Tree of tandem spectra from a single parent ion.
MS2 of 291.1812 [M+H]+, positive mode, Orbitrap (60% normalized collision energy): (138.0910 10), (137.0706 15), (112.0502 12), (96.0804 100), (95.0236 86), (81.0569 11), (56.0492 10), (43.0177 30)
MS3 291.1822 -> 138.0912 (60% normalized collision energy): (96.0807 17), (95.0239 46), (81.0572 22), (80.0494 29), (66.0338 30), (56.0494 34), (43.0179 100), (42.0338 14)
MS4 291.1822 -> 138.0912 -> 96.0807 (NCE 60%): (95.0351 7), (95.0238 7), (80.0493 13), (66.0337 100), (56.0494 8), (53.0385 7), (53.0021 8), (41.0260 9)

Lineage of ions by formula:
C15H23N4O2+ -(C7H11N3O)-> C8H12NO+ -(C2H2O)-> C6H10N+
Give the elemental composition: C15H22N4O2. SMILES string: Cc1noc(C)c1C(C)(C)NC(=O)c1cnn(C(C)C)c1.
